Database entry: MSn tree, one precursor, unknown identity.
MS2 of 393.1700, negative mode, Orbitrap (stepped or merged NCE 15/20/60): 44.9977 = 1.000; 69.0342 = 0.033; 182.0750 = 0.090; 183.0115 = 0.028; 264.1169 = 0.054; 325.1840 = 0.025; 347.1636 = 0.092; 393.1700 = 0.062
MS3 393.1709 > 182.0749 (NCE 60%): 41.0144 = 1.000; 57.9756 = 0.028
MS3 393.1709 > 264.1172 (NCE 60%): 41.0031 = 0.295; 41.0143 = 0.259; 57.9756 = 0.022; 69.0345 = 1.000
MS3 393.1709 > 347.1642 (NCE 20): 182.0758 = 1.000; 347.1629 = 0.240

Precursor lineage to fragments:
C17H25N6O3S- -(C9H13N3O3)-> C8H12N3S-
C17H25N6O3S- -(C4H7N3O2)-> C13H18N3OS-
C17H25N6O3S- -(CH2O2)-> C16H23N6OS-
1. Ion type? [M+HCOO]-
2. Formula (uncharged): C16H24N6OS
3. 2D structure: C1CCCC(c2nsc(N3CCC(O)(c4ncnn4C)CC3)n2)C1
